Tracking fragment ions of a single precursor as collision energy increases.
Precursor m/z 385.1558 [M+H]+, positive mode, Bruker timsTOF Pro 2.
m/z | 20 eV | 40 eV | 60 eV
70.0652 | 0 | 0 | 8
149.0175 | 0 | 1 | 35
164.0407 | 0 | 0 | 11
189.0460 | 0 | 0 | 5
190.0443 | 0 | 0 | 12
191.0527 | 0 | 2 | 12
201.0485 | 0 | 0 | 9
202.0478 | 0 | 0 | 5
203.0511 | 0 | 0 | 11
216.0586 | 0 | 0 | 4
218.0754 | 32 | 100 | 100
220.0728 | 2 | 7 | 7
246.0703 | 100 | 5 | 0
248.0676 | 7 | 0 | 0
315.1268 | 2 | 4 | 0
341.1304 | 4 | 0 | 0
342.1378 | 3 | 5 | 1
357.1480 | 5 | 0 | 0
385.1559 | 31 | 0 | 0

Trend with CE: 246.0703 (C12H12N3OS+) dominant early, 218.0754 (C11H12N3S+) dominant late.
Question: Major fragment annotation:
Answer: 246.0703 C12H12N3OS+, 218.0754 C11H12N3S+, 190.0443 C9H8N3S+, 149.0175 C7H5N2S+
Question: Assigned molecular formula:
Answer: C17H20N8OS
Question: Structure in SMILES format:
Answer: Cc1cc2c(N3CCCC3C(=O)N3CCC(c4nn[nH]n4)C3)ncnc2s1
